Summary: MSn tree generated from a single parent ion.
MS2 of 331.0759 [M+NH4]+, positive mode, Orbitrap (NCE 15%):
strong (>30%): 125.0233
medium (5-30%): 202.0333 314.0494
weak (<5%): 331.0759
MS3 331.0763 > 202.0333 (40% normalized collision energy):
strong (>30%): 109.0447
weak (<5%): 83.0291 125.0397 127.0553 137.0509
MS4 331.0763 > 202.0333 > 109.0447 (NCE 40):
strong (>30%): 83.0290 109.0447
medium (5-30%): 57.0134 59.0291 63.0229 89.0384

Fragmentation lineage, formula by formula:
C13H16FN2O5S+ -(C5H7NO3)-> C8H9FNO2S+ -(CH3NO2S)-> C7H6F+
Formula	C13H12FNO5S
Smiles	Cc1cc(F)ccc1S(=O)(=O)NCc1ccc(C(=O)O)o1
